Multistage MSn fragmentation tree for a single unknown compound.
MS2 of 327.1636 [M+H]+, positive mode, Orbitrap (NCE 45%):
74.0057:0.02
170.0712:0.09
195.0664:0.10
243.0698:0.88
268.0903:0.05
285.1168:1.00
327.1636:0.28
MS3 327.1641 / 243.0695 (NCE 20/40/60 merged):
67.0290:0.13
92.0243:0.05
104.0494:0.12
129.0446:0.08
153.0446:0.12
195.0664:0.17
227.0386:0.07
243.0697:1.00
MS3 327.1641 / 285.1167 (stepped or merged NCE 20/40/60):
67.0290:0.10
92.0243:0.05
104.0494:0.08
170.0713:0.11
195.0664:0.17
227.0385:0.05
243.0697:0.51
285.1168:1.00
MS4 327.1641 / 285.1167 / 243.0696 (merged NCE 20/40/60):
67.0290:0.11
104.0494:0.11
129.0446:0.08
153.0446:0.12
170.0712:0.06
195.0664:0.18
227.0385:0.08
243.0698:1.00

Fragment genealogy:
C18H23N4S+, minus C6H12 gives C12H11N4S+
C18H23N4S+, minus C3H6 gives C15H17N4S+, minus C3H6 gives C12H11N4S+
1. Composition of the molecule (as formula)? C18H22N4S
2. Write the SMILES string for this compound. CCCN(CCC)c1nc(SC)nc(-c2ccccc2)c1C#N
